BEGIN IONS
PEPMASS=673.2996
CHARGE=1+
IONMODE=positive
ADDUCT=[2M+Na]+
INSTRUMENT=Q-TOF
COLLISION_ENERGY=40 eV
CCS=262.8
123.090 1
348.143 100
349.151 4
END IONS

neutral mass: 325.1539
formula: C17H19N5O2
fragments: 348.143 C17H19N5NaO2+
groups: lactam; benzene ring; pyrazole
smiles: CN1C(=O)CC(CNc2nc3ccccc3o2)C1c1cnn(C)c1
